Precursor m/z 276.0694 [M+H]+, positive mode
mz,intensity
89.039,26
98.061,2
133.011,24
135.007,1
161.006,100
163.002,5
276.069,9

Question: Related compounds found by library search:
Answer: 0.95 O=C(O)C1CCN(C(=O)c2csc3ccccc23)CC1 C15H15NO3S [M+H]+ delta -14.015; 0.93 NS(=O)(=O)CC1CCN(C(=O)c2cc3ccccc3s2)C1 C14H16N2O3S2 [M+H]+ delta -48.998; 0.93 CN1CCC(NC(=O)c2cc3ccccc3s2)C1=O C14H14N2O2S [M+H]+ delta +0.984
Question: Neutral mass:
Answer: 275.0616
Question: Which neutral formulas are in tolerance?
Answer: C7H13N7OS2 (-0.6 ppm), C14H13NO3S (+1.9 ppm), C8H14N5O2PS (+5.6 ppm), C6H18ClN5OS2 (-7.3 ppm); 34 CHNOPSFCl formulas within 10 ppm
Question: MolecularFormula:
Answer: C14H13NO3S
Question: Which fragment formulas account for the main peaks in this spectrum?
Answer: 161.006 C9H5OS+; 133.011 C8H5S+
Question: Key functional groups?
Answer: carboxylic acid, amide, benzene ring, pyrrolidine, thiophene
Question: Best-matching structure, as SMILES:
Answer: O=C(O)C1CCN(C(=O)c2cc3ccccc3s2)C1
Question: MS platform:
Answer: Bruker timsTOF Pro 2
Question: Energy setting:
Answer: stepped 20/40/60 eV
Question: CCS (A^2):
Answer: 160.5
